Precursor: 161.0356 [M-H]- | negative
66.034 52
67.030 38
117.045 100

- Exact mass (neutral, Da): 162.0429
- Candidate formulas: C8H6N2O2 (-0.3 ppm)
- Formula: C8H6N2O2
- Which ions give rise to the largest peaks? 117.045 C7H5N2-
- Which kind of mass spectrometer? Orbitrap ID-X
- Which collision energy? NCE 60
